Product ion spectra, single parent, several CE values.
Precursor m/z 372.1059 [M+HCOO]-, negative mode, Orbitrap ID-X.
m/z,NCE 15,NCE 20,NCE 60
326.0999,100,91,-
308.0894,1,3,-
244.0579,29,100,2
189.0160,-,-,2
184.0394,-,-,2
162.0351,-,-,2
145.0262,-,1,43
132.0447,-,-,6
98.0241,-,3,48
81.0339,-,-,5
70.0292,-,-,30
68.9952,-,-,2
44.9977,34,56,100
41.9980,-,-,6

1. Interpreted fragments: 326.0999 C16H15F3NO3-; 244.0579 C14H8F2NO-; 98.0241 C4H4NO2-; 70.0292 C3H4NO-
2. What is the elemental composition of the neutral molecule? C16H16F3NO3
3. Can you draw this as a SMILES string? CC(O)(CNC(=O)c1ccccc1C(F)(F)F)Cc1ccco1
